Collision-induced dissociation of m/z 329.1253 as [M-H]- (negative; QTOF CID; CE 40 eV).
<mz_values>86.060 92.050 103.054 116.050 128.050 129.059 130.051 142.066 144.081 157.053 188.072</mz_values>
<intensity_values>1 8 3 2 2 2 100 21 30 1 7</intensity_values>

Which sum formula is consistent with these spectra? C16H18N4O4
SMILES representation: Cc1c(CC(=O)N2CCOCC2C(=O)O)nnn1-c1ccccc1
Name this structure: 4-[2-(5-methyl-1-phenyl-1H-1,2,3-triazol-4-yl)acetyl]morpholine-3-carboxylic acid
